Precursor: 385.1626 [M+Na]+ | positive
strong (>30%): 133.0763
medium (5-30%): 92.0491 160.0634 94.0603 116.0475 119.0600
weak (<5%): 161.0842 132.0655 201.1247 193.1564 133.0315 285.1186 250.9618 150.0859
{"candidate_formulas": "C16H30F4S2 (+2.4 ppm), C21H22N4O2 (-2.5 ppm), C18H31FO2S2 (-4.3 ppm); 65 CHNOPSFCl formulas within 10 ppm", "formula": "C21H22N4O2", "smiles": "CC1CN(Cc2nc(CCc3ccccc3)no2)c2ccccc2NC1=O", "name": "3-methyl-5-{[3-(2-phenylethyl)-1,2,4-oxadiazol-5-yl]methyl}-2,3,4,5-tetrahydro-1H-1,5-benzodiazepin-2-one", "instrument": "Bruker timsTOF Pro 2", "collision_energy": "60 eV", "ccs": "183.0"}
